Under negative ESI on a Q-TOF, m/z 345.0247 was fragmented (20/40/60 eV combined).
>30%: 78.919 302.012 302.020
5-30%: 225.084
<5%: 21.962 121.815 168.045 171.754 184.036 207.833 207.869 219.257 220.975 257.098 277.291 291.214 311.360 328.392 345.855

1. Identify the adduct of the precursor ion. [M-H]-
2. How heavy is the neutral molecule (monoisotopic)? 346.0317
3. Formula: C16H15BrN2O2
4. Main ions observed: 302.012 C14H11BrN2O-, 78.919 Br-
5. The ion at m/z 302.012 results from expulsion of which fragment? C2H3O
6. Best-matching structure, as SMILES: Cc1ccccc1C(=O)NC(C(N)=O)c1cccc(Br)c1
7. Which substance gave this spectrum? 2-(3-bromophenyl)-2-[(2-methylphenyl)formamido]acetamide
